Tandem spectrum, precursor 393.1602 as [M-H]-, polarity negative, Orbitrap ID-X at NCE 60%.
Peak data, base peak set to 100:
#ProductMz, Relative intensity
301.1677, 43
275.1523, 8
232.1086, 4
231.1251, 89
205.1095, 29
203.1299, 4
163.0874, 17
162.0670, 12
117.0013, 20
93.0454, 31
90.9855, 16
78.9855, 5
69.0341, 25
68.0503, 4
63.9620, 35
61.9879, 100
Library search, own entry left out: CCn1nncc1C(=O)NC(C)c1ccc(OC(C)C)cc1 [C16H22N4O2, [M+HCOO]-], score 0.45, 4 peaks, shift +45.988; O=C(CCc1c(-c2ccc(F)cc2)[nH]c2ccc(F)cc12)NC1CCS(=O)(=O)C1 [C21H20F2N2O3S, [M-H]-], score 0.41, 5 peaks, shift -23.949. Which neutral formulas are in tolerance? C18H26N4O4S (0.0 ppm), C13H29F2N2O7P (-1.4 ppm), C13H29F3N4O2S2 (-2.4 ppm), C11H20F6N8O (+2.7 ppm); 57 CHNOPSFCl formulas within 5 ppm. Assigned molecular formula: C18H26N4O4S. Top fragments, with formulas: 301.1677 C16H21N4O2-, 231.1251 C12H15N4O-, 63.9620 O2S-. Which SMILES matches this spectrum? CC(C)C(=O)Nc1cc(C(=O)N2CCN(C3CCS(=O)(=O)C3)CC2)ccn1.
